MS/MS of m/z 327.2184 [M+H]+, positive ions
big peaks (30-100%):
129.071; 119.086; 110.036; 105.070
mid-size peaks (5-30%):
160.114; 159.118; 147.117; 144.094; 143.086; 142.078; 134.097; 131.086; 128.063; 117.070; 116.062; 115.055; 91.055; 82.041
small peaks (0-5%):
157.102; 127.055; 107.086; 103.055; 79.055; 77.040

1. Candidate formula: C19H26N4O
2. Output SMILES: C1CN(C(=O)Nc2ccn(C(C)C)n2)Cc2cccc(C(C)C)c21
3. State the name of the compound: 5-(propan-2-yl)-N-[1-(propan-2-yl)-1H-pyrazol-3-yl]-1,2,3,4-tetrahydroisoquinoline-2-carboxamide
4. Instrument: Bruker timsTOF Pro 2
5. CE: 60 eV
6. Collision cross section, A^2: 189.3
